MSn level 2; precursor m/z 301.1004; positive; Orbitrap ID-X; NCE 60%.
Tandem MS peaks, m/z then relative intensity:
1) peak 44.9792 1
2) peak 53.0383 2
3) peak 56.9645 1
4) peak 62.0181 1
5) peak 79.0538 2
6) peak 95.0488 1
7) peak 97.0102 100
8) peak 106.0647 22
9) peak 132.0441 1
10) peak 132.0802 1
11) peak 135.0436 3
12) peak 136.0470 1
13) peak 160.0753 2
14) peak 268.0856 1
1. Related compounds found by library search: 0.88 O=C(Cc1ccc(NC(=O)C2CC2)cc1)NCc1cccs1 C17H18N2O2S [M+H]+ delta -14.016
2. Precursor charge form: [M+H]+
3. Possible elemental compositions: C16H16N2O2S (-0.4 ppm), C15H18ClFO3 (+0.9 ppm), C11H19F2O5P (-2.3 ppm), C11H17ClN6S (+2.4 ppm); 24 CHNOPSFCl formulas within 5 ppm
4. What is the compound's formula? C16H16N2O2S
5. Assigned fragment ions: 106.0647 C7H8N+, 97.0102 C5H5S+
6. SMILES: c1(N2CC(C(=O)NCc3cccs3)CC2=O)ccccc1
